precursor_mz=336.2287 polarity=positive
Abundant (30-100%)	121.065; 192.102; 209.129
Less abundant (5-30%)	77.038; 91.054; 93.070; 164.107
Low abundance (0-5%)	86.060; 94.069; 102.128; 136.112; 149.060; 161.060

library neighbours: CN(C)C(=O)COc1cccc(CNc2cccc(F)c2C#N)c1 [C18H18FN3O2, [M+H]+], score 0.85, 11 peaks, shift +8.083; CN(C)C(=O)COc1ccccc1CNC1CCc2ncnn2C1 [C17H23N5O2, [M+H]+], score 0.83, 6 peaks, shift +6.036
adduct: [M+H]+
neutral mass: 335.2209
formula: C18H29N3O3
fragments: 209.129 C11H17N2O2+, 192.102 C11H14NO2+, 121.065 C8H9O+, 93.070 C7H9+, 91.054 C7H7+
groups: amide; urea; benzene ring
smiles: CCC(NC(=O)NCc1cccc(OCC(=O)N(C)C)c1)C(C)C
instrument: Bruker timsTOF Pro 2
collision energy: 20/40/60 eV combined
ccs: 176.8
